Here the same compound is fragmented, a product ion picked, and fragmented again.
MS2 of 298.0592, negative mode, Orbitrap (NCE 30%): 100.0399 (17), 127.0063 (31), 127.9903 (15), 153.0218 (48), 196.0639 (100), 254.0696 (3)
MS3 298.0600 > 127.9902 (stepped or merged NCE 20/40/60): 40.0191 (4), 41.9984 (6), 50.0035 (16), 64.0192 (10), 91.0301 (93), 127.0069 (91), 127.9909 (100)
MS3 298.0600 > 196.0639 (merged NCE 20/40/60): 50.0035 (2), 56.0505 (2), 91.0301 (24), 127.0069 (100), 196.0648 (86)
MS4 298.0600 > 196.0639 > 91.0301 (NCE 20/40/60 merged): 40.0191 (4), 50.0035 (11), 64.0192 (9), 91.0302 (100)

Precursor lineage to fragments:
C12H13ClN3O4- -(C7H10N2O3)-> C5H3ClNO-
C12H13ClN3O4- -(C3H2O4)-> C9H11ClN3- -(C4H8ClN)-> C5H3N2-
What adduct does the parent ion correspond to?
[M-H]-
Suggest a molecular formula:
C12H14ClN3O4
Which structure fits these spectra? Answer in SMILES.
O=C(O)c1cnc(N2CCN(C(=O)CO)CC2)c(Cl)c1
